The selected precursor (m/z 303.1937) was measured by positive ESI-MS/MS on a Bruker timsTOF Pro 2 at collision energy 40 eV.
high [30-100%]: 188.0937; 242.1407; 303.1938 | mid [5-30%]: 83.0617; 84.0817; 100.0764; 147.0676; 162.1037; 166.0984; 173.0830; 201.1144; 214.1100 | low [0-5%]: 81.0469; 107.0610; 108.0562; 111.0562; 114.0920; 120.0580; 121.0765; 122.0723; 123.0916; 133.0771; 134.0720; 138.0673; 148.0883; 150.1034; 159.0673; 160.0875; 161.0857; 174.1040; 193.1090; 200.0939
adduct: [M+H]+
formula: C15H22N6O
smiles: Cc1nccn1-c1cncc(N2CCC(NCCO)CC2)n1
